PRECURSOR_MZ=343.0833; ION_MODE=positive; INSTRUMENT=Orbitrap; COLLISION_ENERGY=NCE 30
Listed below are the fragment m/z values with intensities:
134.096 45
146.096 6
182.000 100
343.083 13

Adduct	[M+H]+
Formula	C18H15ClN2O3
Groups	amide, benzene ring, aryl chloride
Smiles	Clc1ccc2oc(=O)n(CC(=O)N3CCc4ccccc4C3)c2c1
